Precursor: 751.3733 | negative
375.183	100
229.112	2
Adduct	[2M-H]-
Formula	C22H24N4O2
Smiles	O=C(CCCc1ccccc1)N1CCN(C(=O)c2ccc3[nH]cnc3c2)CC1
Instrument	Bruker timsTOF Pro 2
Collision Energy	60 eV
Ccs	275.7
